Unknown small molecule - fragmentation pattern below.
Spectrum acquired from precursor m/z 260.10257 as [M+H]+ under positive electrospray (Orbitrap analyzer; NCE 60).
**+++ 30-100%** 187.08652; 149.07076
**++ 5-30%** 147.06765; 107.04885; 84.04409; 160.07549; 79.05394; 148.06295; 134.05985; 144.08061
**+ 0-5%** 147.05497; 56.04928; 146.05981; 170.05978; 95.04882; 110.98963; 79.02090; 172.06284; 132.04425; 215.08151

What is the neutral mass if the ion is [M+H]+? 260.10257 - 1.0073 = 259.0953 Da.
Within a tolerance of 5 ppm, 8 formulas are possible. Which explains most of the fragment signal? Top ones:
C11H15F2N3S -0.7 ppm, 7%
C13H13N3O3 -1.5 ppm, 98%
C8H14ClN7O +1.8 ppm, 75%
C7H14N7O2P +2.4 ppm, 95%
C6H19ClN5O2P -4.6 ppm, 39%
Result: C13H13N3O3 explains the most MS/MS signal at -1.5 ppm, RDBE 9.
Candidate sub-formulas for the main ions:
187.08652 C11H11N2O+, loss of C2H3NO2
160.07549 C10H10NO+, loss of C3H4N2O2
149.07076 C8H9N2O+, loss of C5H5NO2
148.06295 C8H8N2O+, loss of C5H6NO2
147.05497 C8H7N2O+, loss of C5H7NO2
146.05981 C9H8NO+, loss of C4H6N2O2
134.05985 C8H8NO+, loss of C5H6N2O2
84.04409 C4H6NO+, loss of C9H8N2O2
56.04928 C3H6N+, loss of C10H8N2O3
Rough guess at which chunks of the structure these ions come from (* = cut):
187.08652 *CCC(*)Nc1nc2cc(C)ccc2o1
149.07076 *Nc1nc2cc(C)ccc2o1
148.06295 *Nc1nc2cc(C)ccc2o1
147.05497 *Nc1nc2cc(C)ccc2o1
Everything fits c1(C)ccc2oc(NC3CCC(=O)NC3=O)nc2c1, a C13H13N3O3 molecule.
